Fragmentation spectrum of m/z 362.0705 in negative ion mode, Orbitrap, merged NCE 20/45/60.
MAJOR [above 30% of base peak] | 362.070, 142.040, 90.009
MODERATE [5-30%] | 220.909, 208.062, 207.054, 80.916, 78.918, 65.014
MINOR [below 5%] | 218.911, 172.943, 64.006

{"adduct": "[M-H]-", "formula": "C18H13N5O2S", "smiles": "Cc1ccccc1S(=O)(=O)Nc1nc2nc3ccccc3n2cc1C#N"}
